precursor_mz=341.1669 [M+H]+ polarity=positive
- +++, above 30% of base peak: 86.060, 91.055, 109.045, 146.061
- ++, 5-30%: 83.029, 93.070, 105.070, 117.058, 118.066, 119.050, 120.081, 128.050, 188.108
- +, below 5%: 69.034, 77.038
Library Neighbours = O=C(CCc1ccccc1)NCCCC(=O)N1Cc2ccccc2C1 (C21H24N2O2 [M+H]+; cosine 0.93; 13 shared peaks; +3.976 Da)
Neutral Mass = 340.1587
Candidate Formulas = C20H21FN2O2 (+2.7 ppm), C14H23F3N2O4 (-4.0 ppm), C23H20N2O (+6.1 ppm); 46 CHNOPSFCl formulas within 10 ppm
Formula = C20H21FN2O2
Groups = amide, benzene ring, aryl fluoride
Smiles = O=C(Cc1cccc(F)c1)NCCCC(=O)N1Cc2ccccc2C1
Instrument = Bruker timsTOF Pro 2
Collision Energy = 60 eV
Ccs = 186.4
